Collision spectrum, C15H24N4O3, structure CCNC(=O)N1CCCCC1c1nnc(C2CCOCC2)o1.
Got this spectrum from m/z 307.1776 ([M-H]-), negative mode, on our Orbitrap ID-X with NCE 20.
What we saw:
# high (over 30%)
307.1775 [C15H23N4O3-]
# mid (5 to 30%)
128.0712, 209.1290 [C11H17N2O2-], 41.9980 [CNO-]
# low (up to 5%)
107.0610 [C6H7N2-]
